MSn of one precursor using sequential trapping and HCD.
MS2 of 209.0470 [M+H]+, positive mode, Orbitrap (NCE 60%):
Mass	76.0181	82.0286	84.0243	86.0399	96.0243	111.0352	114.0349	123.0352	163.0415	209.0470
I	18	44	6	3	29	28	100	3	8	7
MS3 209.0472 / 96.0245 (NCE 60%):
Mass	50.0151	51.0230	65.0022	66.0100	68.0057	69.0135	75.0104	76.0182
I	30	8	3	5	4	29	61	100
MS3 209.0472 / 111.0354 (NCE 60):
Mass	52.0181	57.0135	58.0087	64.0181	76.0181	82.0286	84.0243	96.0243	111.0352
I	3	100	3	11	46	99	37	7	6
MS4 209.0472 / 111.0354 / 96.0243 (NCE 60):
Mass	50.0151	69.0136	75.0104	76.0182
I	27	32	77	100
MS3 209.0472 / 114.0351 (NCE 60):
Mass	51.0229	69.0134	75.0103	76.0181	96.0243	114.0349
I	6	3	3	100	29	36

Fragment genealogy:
C8H6FN4O2+, minus C3H3N3O2 gives C5H3FN+
FORMULA	C8H5FN4O2
SMILES	O=C(O)c1ncn(-c2ncccc2F)n1
